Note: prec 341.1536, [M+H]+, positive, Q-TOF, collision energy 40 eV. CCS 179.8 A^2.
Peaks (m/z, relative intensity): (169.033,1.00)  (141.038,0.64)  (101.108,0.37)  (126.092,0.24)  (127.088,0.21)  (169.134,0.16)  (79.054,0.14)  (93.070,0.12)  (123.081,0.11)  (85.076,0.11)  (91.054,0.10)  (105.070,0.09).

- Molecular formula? C16H24N2O4S
- Structure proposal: C(C)(=O)N1CCN(S(=O)(=O)c2cc(C)c(C)cc2OCC)CC1
- Name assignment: 1-[4-(2-ethoxy-4,5-dimethylbenzenesulfonyl)piperazin-1-yl]ethan-1-one
